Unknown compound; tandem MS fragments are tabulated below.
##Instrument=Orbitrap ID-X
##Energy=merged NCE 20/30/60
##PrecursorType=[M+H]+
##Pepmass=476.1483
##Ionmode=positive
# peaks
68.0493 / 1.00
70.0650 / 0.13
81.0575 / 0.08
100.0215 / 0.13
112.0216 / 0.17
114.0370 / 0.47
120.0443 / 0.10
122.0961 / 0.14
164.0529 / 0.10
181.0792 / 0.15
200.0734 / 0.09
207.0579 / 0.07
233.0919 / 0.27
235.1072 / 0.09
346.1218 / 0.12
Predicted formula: C22H25N3O7S. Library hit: Ertapenem. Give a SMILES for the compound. C1(SC2=C(C(=O)O)N3C(=O)C(C(C)O)C3C2C)CNC(C(=O)Nc2cccc(C(=O)O)c2)C1.
